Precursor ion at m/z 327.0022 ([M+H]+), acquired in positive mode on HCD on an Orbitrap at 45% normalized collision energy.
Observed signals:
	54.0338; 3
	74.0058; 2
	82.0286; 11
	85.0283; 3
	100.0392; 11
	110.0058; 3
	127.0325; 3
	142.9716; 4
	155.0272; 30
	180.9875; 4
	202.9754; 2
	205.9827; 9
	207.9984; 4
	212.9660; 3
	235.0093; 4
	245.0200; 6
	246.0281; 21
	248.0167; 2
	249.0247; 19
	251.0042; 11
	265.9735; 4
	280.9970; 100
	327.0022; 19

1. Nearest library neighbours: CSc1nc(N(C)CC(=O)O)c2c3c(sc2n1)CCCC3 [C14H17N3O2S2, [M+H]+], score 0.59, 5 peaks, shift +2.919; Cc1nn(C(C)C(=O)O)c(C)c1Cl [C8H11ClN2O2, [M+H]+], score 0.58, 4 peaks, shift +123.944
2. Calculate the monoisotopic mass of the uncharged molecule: 325.9950
3. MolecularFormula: C13H11ClN2O2S2
4. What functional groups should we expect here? carboxylic acid; thioether; benzene ring; pyrimidine; aryl chloride
5. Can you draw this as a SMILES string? CSc1ncc(CC(=O)O)c(Sc2ccc(Cl)cc2)n1
